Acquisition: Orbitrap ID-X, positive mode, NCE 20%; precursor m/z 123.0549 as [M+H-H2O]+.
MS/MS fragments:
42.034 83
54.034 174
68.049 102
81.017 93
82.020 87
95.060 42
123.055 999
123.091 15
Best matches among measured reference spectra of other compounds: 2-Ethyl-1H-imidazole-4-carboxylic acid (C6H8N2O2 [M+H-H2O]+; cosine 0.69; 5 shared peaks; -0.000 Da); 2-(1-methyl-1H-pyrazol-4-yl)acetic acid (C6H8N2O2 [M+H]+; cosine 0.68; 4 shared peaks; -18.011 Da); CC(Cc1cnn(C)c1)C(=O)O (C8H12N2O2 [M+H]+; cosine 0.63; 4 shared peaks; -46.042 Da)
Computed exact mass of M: 140.0586
Formula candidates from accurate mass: C6H8N2O2 (-2.8 ppm)
Q: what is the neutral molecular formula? C6H8N2O2
Precursor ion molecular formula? C6H7N2O+
Annotate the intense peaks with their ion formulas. 95.060 C5H7N2+
Q: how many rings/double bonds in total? 4
Elucidated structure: Cc1cn(C)nc1C(=O)O
Identify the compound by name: 1,4-Dimethyl-1H-pyrazole-3-carboxylic acid
